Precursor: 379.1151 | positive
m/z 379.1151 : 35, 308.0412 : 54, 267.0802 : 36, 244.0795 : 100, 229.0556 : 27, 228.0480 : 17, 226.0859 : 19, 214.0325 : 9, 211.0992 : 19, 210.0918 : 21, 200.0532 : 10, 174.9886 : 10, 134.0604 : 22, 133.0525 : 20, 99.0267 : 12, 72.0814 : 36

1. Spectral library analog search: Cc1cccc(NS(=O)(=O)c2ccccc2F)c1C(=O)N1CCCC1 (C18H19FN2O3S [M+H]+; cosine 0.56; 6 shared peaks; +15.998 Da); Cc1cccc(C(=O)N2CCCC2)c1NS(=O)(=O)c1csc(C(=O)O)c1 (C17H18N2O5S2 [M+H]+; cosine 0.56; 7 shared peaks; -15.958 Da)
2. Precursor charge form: [M+H]+
3. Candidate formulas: C18H22N2O3S2 (+1.7 ppm), C17H27ClO3S2 (-3.1 ppm), C13H24ClFO9 (-3.9 ppm); 151 CHNOPSFCl formulas within 10 ppm
4. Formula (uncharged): C18H22N2O3S2
5. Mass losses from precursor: C4H9N (pyrrolidine) to 308.0412
6. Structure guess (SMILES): CCc1ccc(S(=O)(=O)Nc2cccc(C)c2C(=O)N2CCCC2)s1
7. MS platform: Bruker timsTOF Pro 2
8. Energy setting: 20/40/60 eV combined
9. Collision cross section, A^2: 269.4
